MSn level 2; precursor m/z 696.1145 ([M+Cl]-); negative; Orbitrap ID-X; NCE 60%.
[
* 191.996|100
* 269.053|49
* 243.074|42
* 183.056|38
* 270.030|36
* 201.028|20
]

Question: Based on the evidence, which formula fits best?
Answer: C32H23ClF3N7O4
Question: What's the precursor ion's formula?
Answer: C32H23Cl2F3N7O4-
Question: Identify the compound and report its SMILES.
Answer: O=C(Nc1cccc(-c2nc(-c3ccc(NC(=O)c4cccnc4)cc3Cl)no2)c1)Nc1ccc(NC(=O)C2CC2)c(C(F)(F)F)c1
Question: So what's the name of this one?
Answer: EGFR-IN-8
